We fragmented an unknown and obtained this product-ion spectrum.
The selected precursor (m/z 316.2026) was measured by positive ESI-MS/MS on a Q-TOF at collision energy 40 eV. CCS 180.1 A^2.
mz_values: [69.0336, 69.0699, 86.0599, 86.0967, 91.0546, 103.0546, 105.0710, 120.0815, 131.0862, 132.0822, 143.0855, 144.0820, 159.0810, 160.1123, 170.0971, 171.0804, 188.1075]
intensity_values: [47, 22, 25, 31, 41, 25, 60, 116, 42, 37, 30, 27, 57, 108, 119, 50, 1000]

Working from [M+H]+: M = 316.2026 - 1.0073 = 315.1953 Da.
18 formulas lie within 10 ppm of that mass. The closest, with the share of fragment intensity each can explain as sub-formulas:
C18H25N3O2 +2.1 ppm, 100%
C11H22FN9O +6.9 ppm, 94%
C13H23F2N7 -9.4 ppm, 92%
Fragment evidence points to C18H25N3O2; deviation +2.1 ppm, 8 rings plus double bonds.
Observed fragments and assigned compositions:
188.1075 C12H14NO+, loss of C6H12N2O
170.0971 C12H12N+, loss of C6H14N2O2
160.1123 C11H14N+, loss of C7H12N2O2
120.0815 C8H10N+, loss of C10H16N2O2
105.0710 C8H9+, loss of C10H17N3O2
Q: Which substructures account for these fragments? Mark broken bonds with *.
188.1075 *C(CN1CCCC1=O)c1ccccc1
120.0815 *CC(N*)c1ccccc1
105.0710 *CC(*)c1ccccc1
Spectrum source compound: O=C(NCC1CCC1)NC(CN1CCCC1=O)c1ccccc1, C18H25N3O2.
